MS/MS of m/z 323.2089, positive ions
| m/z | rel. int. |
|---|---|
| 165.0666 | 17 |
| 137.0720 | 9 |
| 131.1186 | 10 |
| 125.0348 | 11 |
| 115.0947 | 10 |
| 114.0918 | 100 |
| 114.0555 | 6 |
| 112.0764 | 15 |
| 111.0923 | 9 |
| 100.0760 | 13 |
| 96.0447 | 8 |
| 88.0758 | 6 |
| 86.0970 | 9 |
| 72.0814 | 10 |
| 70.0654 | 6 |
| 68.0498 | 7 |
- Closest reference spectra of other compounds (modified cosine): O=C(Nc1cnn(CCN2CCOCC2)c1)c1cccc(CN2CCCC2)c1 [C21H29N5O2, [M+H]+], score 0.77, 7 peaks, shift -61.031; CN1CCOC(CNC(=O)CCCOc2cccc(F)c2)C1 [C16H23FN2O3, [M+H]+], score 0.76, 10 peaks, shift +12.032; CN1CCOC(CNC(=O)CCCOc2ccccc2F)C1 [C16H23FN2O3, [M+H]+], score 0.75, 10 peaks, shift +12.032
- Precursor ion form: [M+H]+
- neutral_monoisotopic_mass: 322.2005
- From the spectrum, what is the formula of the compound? C16H26N4O3
- Fragment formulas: 165.0666 C8H9N2O2+; 114.0918 C6H12NO+; 112.0764 C6H10NO+
- Which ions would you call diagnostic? 100.0760 = methylene-morpholinium
- Structure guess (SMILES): CN1CCOC(CNC(=O)CCc2nc(C3CCCC3)no2)C1
- Which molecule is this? 3-(3-cyclopentyl-1,2,4-oxadiazol-5-yl)-N-[(4-methylmorpholin-2-yl)methyl]propanamide
- Which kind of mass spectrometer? Bruker timsTOF Pro 2
- Which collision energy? 40 eV
- Collision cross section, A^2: 176.8
